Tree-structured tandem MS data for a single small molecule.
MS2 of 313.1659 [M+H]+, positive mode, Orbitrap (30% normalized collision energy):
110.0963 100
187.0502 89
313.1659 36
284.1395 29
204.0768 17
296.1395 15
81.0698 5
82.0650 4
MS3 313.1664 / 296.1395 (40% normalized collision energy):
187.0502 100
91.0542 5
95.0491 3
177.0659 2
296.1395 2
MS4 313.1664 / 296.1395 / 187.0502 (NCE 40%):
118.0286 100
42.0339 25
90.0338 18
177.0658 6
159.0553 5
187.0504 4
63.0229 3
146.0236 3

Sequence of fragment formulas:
C17H21N4O2+, minus H3N gives C17H18N3O2+, minus C7H11N gives C10H7N2O2+
Q: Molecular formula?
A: C17H20N4O2
Q: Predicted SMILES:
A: c1(C)nc2cc(C(=O)NC3CCNC34CCC4)ccc2c(=O)[nH]1
